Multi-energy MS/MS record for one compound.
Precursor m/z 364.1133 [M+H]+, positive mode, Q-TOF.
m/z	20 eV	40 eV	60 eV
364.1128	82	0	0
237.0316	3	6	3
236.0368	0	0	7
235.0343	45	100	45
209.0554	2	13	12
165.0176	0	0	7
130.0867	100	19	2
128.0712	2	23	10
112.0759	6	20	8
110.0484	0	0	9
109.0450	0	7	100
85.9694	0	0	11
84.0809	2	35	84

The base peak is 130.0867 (C6H12NO2+) when the collision energy is low and 109.0450 (C7H6F+) when it is high.
Fragment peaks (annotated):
235.0343 C11H8FN2OS+, 209.0554 C10H10FN2S+, 130.0867 C6H12NO2+, 128.0712 C6H10NO2+, 112.0759 C6H10NO+, 109.0450 C7H6F+, 84.0809 C5H10N+
Neutral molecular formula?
C17H18FN3O3S
Canonical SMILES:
O=C(O)C1CCCN(C(=O)Nc2ncc(Cc3ccc(F)cc3)s2)C1
